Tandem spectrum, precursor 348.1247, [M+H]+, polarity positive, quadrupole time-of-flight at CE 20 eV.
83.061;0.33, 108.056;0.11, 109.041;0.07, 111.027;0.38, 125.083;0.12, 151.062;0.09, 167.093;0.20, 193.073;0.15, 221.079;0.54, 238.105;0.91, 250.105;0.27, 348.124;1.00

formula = C14H17N7O2S
precursor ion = C14H18N7O2S+
rdbe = 10
smiles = Cc1nc(Cn2nnc(NC(=O)NCCc3cccs3)c2C)no1
name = 3-{5-methyl-1-[(5-methyl-1,2,4-oxadiazol-3-yl)methyl]-1H-1,2,3-triazol-4-yl}-1-[2-(thiophen-2-yl)ethyl]urea
